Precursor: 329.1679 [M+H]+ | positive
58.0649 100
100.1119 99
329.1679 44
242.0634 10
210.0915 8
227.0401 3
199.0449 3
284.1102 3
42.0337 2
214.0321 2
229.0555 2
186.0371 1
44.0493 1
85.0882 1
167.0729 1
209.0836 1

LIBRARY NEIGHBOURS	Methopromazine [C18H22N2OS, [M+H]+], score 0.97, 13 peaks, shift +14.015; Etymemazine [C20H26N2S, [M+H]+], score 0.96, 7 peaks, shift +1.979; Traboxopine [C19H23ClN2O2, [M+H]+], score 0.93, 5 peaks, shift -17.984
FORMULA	C19H24N2OS
FRAGMENTS	242.0634 C14H12NOS+; 227.0401 C13H9NOS+; 210.0915 C14H12NO+; 100.1119 C6H14N+; 58.0649 C3H8N+
DIAGNOSTIC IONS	58.0649 = dimethyliminium
CLASS	Phenothiazines
GROUPS	methoxy, tertiary amine, aniline nitrogen, benzene ring
SMILES	COc1ccc2c(c1)N(CC(C)CN(C)C)c1ccccc1S2
NAME	Levomepromazine
INSTRUMENT	Orbitrap ID-X
COLLISION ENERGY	NCE 20/30/60 merged
